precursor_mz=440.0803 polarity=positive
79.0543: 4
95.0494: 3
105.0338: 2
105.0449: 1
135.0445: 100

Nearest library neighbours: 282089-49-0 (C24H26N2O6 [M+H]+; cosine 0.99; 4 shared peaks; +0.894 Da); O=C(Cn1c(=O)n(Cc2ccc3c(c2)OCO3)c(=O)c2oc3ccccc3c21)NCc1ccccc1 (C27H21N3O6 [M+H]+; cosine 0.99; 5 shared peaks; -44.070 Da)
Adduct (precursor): [M+H]+
Mass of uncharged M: 439.0735
Which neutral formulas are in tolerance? C13H19FN5O7PS (+0.8 ppm), C22H15ClFN3O4 (-1.1 ppm), C23H19ClNO4P (-2.3 ppm); 146 CHNOPSFCl formulas within 5 ppm
What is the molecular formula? C22H15ClFN3O4
Functional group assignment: benzene ring; pyridine; pyrimidine; aryl fluoride; aryl chloride
Can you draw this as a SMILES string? O=c1c2ncccc2n(Cc2c(F)cccc2Cl)c(=O)n1Cc1ccc2c(c1)OCO2
Which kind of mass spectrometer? Orbitrap ID-X
Energy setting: 60% (normalized)
